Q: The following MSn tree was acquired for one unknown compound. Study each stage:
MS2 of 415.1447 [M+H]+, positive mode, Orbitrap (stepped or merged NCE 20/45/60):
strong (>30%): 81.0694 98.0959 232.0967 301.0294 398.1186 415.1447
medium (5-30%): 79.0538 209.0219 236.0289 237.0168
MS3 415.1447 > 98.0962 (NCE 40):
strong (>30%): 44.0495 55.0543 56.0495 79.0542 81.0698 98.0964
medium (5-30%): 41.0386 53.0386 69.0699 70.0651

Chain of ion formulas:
C17H21F6N2O3+ -(C11H9F6NO3)-> C6H12N+
What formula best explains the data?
C17H20F6N2O3
To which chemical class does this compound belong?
Benzene and substituted derivatives / Benzoic acids and derivatives
Candidate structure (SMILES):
O=C(NCC1CCCCN1)c1cc(OCC(F)(F)F)ccc1OCC(F)(F)F
Name:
flecainide
